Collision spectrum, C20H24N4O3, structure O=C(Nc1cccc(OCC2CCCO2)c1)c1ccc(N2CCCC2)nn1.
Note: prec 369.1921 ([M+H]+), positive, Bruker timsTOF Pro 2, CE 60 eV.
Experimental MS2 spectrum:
large [over 30%]:
120.082 / 148.078
medium [5 to 30%]:
77.040 / 78.036 / 81.046 / 91.055 / 92.050 / 94.066 / 104.050 / 108.054 / 118.066 / 119.062 / 131.062 / 176.083 / 255.088
Collision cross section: 204.7
